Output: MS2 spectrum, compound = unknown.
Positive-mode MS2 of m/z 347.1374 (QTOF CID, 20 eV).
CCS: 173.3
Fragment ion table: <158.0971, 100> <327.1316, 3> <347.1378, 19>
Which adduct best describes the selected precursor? [M+H]+
Mass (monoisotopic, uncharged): 346.1293
Report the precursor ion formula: C19H18F3N2O+
Assign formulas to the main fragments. 327.1316 C19H17F2N2O+
So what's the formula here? C19H17F3N2O
Detected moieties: amide; benzene ring; indole; trifluoromethyl
Structural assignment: CCn1cc(CC(=O)Nc2ccccc2C(F)(F)F)c2ccccc21
